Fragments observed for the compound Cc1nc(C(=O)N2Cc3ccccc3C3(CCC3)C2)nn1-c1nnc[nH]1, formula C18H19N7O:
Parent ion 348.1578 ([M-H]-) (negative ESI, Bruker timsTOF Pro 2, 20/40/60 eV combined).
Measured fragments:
moz 107.0370, i 0.15, assignment C4H3N4-
moz 108.0322, i 0.14
moz 133.0274, i 0.02, assignment C4HN6-
moz 148.0502, i 0.04
moz 320.1271, i 0.91, assignment C16H14N7O-
moz 348.1594, i 1.00, assignment C18H18N7O-
CCS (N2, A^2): 188.3
